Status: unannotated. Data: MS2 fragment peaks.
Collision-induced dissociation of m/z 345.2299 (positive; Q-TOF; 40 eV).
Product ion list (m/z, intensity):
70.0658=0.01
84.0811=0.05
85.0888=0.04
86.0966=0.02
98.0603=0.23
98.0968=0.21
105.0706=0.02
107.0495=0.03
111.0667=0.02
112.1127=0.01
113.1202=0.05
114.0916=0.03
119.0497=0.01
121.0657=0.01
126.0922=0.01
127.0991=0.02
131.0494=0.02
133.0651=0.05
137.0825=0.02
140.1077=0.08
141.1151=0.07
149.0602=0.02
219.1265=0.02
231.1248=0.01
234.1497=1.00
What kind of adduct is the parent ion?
[M+H]+
Proposed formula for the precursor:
C19H29N4O2+
Give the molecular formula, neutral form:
C19H28N4O2
Equivalents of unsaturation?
8
2D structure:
CC(C)n1ncnc1CN1CC(COc2ccccc2)OC(C)(C)C1
